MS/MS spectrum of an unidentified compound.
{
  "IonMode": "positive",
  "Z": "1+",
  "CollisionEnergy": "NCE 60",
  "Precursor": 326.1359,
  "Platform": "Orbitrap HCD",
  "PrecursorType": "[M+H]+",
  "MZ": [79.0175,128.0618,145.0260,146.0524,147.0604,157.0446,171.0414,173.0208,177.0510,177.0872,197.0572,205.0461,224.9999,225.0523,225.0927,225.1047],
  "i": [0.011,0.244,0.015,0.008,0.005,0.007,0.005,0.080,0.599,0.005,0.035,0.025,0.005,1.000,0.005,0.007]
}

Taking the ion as [M+H]+, the neutral mass is 326.1359 - 1.0073 = 325.1286 Da.
Mass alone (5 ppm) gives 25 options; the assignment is C17H18F3NO2, error -1.0 ppm, RDBE 8.
Product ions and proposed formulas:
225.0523 C12H8F3O+, loss of C5H11NO
197.0572 C11H8F3+, loss of C6H11NO2
177.0510 C11H7F2+, loss of C6H12FNO2
128.0618 C10H8+, loss of C7H11F3NO2
Give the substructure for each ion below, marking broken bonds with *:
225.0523 *Cc1ccc(-c2cccc(C(F)(F)F)c2)o1
Best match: FC(F)(F)c1cccc(-c2ccc(CNCC3CCCO3)o2)c1 [C17H18F3NO2]
